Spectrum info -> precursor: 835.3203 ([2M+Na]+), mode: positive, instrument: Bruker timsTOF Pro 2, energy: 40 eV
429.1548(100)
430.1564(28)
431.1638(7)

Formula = C22H22N4O4
Rdbe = 14
